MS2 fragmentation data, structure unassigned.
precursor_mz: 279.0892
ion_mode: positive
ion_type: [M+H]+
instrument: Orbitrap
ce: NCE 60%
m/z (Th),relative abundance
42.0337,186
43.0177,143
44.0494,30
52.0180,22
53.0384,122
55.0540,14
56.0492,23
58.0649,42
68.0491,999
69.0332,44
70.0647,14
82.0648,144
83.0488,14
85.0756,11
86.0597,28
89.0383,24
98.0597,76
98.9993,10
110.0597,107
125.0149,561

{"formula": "C14H15ClN2O2", "smiles": "Cc1noc(C)c1CNC(=O)Cc1cccc(Cl)c1"}
